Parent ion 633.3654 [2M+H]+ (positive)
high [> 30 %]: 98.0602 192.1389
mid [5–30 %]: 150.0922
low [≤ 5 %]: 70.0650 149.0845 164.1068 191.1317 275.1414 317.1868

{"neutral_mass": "316.1787", "formula": "C18H24N2O3", "fragments": "192.1389 C12H18NO+; 150.0922 C9H12NO+; 98.0602 C5H8NO+", "smiles": "CC(C)Oc1ccc2c(c1)CCCN2C(=O)C1CCCC(=O)N1", "instrument": "Bruker timsTOF Pro 2", "collision_energy": "60 eV", "ccs": "258.5"}
